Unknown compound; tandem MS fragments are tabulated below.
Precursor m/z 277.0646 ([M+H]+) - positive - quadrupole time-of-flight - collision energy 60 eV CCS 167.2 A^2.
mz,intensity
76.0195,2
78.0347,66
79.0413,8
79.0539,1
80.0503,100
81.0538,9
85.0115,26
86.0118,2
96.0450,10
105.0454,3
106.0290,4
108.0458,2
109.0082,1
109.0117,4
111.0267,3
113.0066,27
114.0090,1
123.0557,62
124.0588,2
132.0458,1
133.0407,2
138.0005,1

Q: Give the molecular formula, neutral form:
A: C13H12N2O3S
Q: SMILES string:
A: O=C(O)CC(NC(=O)c1cccnc1)c1cccs1
